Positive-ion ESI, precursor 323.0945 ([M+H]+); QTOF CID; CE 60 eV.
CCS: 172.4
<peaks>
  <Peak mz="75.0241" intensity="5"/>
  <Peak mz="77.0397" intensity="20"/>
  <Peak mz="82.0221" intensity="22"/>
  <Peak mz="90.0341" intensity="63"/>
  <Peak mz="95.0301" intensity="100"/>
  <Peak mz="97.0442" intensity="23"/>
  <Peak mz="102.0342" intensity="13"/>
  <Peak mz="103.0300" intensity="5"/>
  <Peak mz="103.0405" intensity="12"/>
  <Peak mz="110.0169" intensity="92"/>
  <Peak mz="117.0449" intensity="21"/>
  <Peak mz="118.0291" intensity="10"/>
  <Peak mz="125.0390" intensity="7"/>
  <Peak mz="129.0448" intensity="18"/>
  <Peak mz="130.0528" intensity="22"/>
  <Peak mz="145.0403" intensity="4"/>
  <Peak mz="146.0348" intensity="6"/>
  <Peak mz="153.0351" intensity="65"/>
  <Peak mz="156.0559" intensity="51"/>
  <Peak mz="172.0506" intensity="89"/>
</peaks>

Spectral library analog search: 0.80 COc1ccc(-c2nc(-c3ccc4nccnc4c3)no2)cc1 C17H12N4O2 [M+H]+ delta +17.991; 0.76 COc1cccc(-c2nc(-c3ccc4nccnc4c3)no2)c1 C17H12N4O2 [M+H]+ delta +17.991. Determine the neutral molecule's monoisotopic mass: 322.0866. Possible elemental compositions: C8H13F2N8O2P (+1.6 ppm), C17H11FN4O2 (+1.9 ppm), C9H15F5N4OS (-4.5 ppm); 73 CHNOPSFCl formulas within 10 ppm. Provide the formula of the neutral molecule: C17H11FN4O2. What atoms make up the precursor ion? C17H12FN4O2+. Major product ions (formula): 130.0528 C8H6N2+, 129.0448 C8H5N2+, 97.0442 C6H6F+, 95.0301 C6H4F+, 82.0221 C5H3F+. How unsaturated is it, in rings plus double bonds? 14. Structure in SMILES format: COc1ccc(-c2nc(-c3ccc4nccnc4c3)no2)c(F)c1.
